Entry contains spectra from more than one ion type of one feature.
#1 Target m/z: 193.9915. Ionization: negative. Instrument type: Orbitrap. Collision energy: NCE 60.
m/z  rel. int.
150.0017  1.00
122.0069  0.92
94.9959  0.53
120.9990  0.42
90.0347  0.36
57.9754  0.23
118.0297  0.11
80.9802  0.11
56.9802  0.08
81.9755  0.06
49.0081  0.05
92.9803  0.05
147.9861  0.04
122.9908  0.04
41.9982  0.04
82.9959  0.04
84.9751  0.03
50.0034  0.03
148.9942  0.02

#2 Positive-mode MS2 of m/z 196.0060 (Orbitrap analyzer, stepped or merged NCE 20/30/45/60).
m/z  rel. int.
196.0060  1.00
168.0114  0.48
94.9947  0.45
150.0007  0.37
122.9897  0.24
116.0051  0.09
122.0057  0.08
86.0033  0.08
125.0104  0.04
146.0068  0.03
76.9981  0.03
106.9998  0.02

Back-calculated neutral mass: 194.9988 from 193.9915 as [M-H]-, 194.9987 from 196.0060 as [M+H]+.
Formula: C8H5NO3S
Fragments: from the [M+H]+ precursor, 168.0114 C7H6NO2S+; 150.0007 C7H4NOS+; 122.0057 C6H4NS+
Smiles: c1(=O)[nH]c(C(=O)O)cc2ccsc12
